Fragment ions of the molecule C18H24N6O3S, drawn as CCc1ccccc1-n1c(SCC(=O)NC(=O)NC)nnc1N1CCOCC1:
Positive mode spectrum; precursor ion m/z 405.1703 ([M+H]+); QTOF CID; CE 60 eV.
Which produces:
257.140 100 C14H17N4O+
242.117 13
233.086 5 C11H13N4S+
228.126 3
213.112 10
204.060 6 C10H10N3S+
168.077 4
145.081 14
132.081 3
130.066 15
128.050 24
114.055 23
Collision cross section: 194.4
